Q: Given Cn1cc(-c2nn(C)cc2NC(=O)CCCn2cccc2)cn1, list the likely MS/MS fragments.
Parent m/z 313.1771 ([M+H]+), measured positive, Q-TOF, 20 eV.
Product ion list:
big peaks, over 30%: 178.109 [C8H12N5+]	246.135 [C12H16N5O+]	136.076 [C8H10NO+]	313.178 [C16H21N6O+] | mid-size peaks, 5 to 30%: 228.125 [C12H14N5+]
Ion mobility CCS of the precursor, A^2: 171.8
